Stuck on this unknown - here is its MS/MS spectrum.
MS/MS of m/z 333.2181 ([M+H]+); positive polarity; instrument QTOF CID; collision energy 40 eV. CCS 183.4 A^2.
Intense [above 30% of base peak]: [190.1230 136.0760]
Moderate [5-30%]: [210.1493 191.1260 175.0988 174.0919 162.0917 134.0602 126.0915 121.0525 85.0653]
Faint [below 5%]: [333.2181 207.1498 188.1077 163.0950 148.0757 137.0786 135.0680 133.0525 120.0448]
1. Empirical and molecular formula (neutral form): C19H28N2O3
2. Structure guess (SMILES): COc1ccccc1N1CCC(NC(=O)CC2CCCCO2)CC1
